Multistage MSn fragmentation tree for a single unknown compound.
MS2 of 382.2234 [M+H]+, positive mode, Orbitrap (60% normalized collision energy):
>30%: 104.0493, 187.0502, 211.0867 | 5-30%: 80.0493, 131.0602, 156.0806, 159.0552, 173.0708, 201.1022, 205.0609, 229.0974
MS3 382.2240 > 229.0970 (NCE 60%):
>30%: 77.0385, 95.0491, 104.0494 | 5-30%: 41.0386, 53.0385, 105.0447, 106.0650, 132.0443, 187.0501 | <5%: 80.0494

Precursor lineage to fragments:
C21H28N5O2+ -(C8H15N3)-> C13H13N2O2+
Question: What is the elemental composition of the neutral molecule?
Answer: C21H27N5O2
Question: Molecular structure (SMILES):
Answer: CCCOc1cn(-c2ccccc2)nc1C(=O)Nc1cc(C)nn1C(C)(C)C
Question: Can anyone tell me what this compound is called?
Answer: N-(1-tert-butyl-3-methyl-1H-pyrazol-5-yl)-1-phenyl-4-propoxy-1H-pyrazole-3-carboxamide
